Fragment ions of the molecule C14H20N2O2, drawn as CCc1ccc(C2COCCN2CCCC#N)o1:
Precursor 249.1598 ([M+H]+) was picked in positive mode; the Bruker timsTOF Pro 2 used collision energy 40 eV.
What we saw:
peak_mz | 68.0493 | 82.0653 | 83.0604 | 84.0679 | 91.0542 | 97.0762 | 109.0649 | 111.0920
RelativeIntensity | 24 | 20 | 947 | 364 | 23 | 342 | 46 | 999
Collision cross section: 157.3
